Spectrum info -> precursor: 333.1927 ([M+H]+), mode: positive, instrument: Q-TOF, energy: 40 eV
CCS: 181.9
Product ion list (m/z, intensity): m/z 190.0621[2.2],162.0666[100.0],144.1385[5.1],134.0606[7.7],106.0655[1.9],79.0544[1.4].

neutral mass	332.1848
precursor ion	C17H25N4O3+
fragments	162.0666 C8H8N3O+, 144.1385 C8H18NO+, 134.0606 C8H8NO+
formula	C17H24N4O3
rdbe	8
groups	amide, morpholine, pyrazole, pyrimidine
smiles	Cc1[nH]c2ccnn2c(=O)c1CC(=O)N1CCOCC1CC(C)C
